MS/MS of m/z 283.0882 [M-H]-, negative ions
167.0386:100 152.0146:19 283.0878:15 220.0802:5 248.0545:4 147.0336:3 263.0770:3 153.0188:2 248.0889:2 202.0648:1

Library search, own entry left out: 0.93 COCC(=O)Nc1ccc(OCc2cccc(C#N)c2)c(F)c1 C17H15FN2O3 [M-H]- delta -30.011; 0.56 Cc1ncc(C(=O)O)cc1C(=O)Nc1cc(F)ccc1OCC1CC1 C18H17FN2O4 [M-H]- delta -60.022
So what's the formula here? C16H13FN2O2
Neutral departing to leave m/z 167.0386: C8H6N
What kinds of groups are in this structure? amide, nitrile, benzene ring, aryl fluoride
What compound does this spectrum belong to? N-{4-[(3-cyanophenyl)methoxy]-3-fluorophenyl}acetamide
Structure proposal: CC(=O)Nc1ccc(OCc2cccc(C#N)c2)c(F)c1
Instrument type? Bruker timsTOF Pro 2
CE: 20 eV
CCS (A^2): 185.0
